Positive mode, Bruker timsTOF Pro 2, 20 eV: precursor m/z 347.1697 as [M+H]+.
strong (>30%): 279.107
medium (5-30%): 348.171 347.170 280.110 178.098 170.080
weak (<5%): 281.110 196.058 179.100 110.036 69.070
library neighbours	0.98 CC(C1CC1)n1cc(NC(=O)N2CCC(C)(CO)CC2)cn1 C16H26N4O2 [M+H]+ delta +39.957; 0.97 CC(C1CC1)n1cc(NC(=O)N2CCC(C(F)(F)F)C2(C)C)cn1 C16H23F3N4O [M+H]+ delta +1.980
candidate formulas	C10H27N4O7P (+2.0 ppm), C15H21F3N4O2 (+2.2 ppm), C14H29ClF2N2OS (-9.5 ppm); 59 CHNOPSFCl formulas within 10 ppm
formula	C15H21F3N4O2
fragments	279.107 C10H14F3N4O2+, 170.080 C6H11F3NO+, 69.070 C5H9+
smiles	CC(C1CC1)n1cc(NC(=O)N2CCC(O)(C(F)(F)F)CC2)cn1
name	N-[1-(1-cyclopropylethyl)-1H-pyrazol-4-yl]-4-hydroxy-4-(trifluoromethyl)piperidine-1-carboxamide
